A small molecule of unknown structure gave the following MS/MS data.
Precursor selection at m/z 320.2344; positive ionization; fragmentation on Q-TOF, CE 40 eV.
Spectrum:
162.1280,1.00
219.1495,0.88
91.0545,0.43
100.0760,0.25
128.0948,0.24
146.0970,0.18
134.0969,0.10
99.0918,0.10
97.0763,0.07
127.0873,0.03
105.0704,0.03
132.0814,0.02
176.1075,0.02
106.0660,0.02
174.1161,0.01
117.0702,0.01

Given [M+H]+, one obtains M = 320.2344 - 1.0073 = 319.2271 Da.
Filtering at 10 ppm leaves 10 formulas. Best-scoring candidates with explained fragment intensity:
C15H30FN3O3 0.0 ppm, 21%
C18H29N3O2 +3.6 ppm, 100%
C11H26FN9O +8.4 ppm, 47%
C23H29N -9.0 ppm, 53%
Peak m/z 219.1495 is consistent with C13H19N2O+, a subformula of C18H29N3O2 but not of C23H29N.
With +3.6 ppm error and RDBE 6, C18H29N3O2 fits the fragments better than the alternatives.
Which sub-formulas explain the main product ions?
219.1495 C13H19N2O+, loss of C5H11NO
162.1280 C11H16N+, loss of C7H14N2O2
128.0948 C6H12N2O+, loss of C12H18NO
100.0760 C5H10NO+, loss of C13H20N2O
91.0545 C7H7+, loss of C11H23N3O2; benzyl/tropylium
The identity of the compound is C(=O)(C(c1ccccc1)N1CCN(CCO)CC1)N(CC)CC, formula C18H29N3O2.
